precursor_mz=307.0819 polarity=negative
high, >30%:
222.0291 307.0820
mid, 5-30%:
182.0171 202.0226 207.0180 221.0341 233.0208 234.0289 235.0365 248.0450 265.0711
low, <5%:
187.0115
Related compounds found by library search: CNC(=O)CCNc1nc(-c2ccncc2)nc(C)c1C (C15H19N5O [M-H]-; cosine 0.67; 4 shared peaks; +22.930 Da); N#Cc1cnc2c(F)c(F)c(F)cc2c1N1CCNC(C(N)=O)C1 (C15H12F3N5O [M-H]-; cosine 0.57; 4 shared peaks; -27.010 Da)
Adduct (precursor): [M-H]-
Top-ranked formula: C14H11F3N4O
Which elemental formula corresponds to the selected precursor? C14H10F3N4O-
Which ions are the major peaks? 265.0711 C12H8F3N4-; 234.0289 C11H3F3N3-; 222.0291 C10H3F3N3-
Functional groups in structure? amide, nitrile, benzene ring, pyridine, aryl fluoride
2D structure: CC(=O)NCCNc1c(C#N)cnc2c(F)c(F)c(F)cc12
Assigned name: N-{2-[(3-cyano-6,7,8-trifluoroquinolin-4-yl)amino]ethyl}acetamide
MS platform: Bruker timsTOF Pro 2
Collision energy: 20/40/60 eV combined
Collision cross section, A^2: 163.9
